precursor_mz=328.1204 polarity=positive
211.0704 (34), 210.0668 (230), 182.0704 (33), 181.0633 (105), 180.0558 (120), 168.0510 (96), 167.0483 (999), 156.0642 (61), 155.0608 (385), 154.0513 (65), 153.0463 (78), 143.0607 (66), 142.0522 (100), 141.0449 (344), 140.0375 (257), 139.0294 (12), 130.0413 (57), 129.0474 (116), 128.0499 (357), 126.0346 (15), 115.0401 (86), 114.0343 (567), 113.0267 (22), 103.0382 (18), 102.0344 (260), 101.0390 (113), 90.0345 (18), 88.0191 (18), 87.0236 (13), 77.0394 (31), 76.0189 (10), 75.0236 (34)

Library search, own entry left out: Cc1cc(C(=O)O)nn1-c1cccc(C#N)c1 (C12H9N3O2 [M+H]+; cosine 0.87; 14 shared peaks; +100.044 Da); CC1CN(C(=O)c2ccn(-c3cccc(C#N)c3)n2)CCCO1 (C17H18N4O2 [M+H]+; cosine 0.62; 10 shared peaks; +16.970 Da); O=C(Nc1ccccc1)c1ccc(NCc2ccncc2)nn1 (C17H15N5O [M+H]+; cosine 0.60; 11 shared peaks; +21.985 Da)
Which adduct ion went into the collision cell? [M+H]+
Anyone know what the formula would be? C19H13N5O
Key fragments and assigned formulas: 210.0668 C12H8N3O+, 155.0608 C10H7N2+, 102.0344 C7H4N+
Is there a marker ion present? 77.0394 = phenyl
Resolved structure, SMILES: Cc1cc(-c2nc(-c3ccccc3)no2)nn1-c1cccc(C#N)c1
Can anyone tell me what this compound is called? 3-[5-methyl-3-(3-phenyl-1,2,4-oxadiazol-5-yl)-1H-pyrazol-1-yl]benzonitrile
Instrument: Bruker timsTOF Pro 2
CE: 60 eV
CCS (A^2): 186.1
